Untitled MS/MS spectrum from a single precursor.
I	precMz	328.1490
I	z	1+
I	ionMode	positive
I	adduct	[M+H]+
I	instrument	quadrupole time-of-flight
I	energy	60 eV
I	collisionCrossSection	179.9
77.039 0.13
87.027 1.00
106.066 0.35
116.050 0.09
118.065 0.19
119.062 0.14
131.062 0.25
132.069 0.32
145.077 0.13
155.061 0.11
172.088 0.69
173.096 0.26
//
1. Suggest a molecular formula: C18H21N3OS
2. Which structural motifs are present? amide; thioether; benzene ring; pyrazole
3. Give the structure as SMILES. O=C(Nc1cc(CC2CC2)nn1-c1ccccc1)C1CCCS1
